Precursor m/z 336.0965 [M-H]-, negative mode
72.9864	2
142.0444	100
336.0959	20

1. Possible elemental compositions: C14H11N9O2 (+0.6 ppm), C14H19N5OS2 (+2.0 ppm), C9H19F4N5S2 (+5.9 ppm), C15H22Cl2FNO2 (+7.8 ppm); 71 CHNOPSFCl formulas within 10 ppm
2. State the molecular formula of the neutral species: C14H19N5OS2
3. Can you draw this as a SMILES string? CCCc1nnc(NC(=O)NC(c2ncc(C)s2)C2CC2)s1
4. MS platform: Bruker timsTOF Pro 2
5. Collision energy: 20 eV
6. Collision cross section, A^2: 190.0
